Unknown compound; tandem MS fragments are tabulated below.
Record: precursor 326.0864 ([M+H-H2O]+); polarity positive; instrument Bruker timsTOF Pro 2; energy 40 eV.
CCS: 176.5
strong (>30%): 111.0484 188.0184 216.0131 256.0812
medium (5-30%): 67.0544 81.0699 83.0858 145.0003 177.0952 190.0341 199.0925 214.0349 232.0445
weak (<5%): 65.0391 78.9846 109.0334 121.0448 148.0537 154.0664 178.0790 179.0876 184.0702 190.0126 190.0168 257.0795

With [M+H-H2O]+ as the ion type, we get M = 326.0864 + 17.0033 = 343.0897.
Mass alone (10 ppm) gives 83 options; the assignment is C15H18FNO5S, error +2.1 ppm, RDBE 7.
Identify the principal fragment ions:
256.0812 C12H15FNO2S+, loss of C3H2O2
216.0131 C8H7FNO3S+, loss of C7H10O
188.0184 C7H7FNO2S+, loss of C8H10O2
83.0858 C6H11+, loss of C9H6FNO4S
67.0544 C5H7+, loss of C10H10FNO4S
Fragment-to-structure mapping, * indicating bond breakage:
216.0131 *C(=O)Nc1cc(S(C)(=O)=O)ccc1F
188.0184 *Nc1cc(S(C)(=O)=O)ccc1F
83.0858 *CC1(*)CCCC1
67.0544 *C1(*)CCCC1
All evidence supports C15H18FNO5S with the connectivity CS(=O)(=O)c1ccc(F)c(NC(=O)CC2(C(=O)O)CCCC2)c1.
